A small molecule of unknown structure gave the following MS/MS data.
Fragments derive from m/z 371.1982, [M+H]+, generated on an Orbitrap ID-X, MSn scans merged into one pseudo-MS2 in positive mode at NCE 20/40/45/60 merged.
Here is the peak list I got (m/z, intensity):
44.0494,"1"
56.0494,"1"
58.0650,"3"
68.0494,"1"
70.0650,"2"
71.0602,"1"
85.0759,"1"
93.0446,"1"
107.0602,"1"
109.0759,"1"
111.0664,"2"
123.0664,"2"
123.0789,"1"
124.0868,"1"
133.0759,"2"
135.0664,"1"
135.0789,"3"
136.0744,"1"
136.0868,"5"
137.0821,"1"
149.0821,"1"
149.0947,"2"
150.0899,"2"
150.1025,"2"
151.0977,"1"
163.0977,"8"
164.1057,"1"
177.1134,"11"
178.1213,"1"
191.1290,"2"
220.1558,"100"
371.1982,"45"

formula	C19H23FN6O
groups	urea; benzene ring; piperazine; aryl fluoride
name	N-[(3-FLUOROPHENYL)METHYL]-4-{3-METHYL-2H,3H-IMIDAZO[1,2-C]PYRIMIDIN-7-YL}PIPERAZINE-1-CARBOXAMIDE
smiles	CC1CN=C2C=C(N3CCN(C(=O)NCc4cccc(F)c4)CC3)N=CN21
